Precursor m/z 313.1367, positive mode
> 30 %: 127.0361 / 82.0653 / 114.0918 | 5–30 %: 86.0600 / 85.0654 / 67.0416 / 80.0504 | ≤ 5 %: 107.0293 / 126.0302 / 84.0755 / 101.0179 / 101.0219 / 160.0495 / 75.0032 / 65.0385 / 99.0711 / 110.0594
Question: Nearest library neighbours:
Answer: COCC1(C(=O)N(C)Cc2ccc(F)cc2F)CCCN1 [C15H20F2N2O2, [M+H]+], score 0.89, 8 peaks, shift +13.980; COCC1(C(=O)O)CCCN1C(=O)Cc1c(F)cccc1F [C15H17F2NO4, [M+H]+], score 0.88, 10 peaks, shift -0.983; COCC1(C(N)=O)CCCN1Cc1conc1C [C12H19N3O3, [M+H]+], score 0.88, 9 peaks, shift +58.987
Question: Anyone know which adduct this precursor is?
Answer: [M+H]+
Question: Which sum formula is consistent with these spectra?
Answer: C15H18F2N2O3
Question: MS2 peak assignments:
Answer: 127.0361 C7H5F2+; 114.0918 C6H12NO+; 86.0600 C4H8NO+; 85.0654 C5H9O+; 82.0653 C5H8N+
Question: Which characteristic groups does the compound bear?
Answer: amide, methoxy, benzene ring, pyrrolidine, aryl fluoride
Question: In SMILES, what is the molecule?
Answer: COCC1(C(N)=O)CCCN1C(=O)Cc1ccc(F)cc1F
Question: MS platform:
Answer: Bruker timsTOF Pro 2
Question: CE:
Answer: 60 eV
Question: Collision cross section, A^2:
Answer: 240.3
